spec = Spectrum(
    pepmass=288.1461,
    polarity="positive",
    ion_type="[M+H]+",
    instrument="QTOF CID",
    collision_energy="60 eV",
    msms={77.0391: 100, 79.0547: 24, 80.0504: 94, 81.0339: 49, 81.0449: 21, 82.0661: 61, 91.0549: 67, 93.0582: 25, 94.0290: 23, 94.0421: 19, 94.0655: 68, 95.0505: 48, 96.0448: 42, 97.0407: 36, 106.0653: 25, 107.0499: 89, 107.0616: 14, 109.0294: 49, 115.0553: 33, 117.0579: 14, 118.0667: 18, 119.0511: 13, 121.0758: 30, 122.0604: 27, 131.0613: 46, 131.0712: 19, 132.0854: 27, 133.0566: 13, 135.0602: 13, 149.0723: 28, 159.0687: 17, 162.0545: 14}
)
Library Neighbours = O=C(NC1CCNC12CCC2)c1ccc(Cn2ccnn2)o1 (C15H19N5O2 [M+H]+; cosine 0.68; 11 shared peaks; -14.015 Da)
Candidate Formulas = C14H17N5O2 (+2.1 ppm), C13H22ClN3O2 (-4.3 ppm), C9H23FN3O4P (-7.7 ppm), C7H22FN7S2 (+9.1 ppm); 19 CHNOPSFCl formulas within 10 ppm
Formula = C14H17N5O2
Smiles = NC12CCC1CN(C(=O)c1ccc(Cn3ccnn3)o1)C2
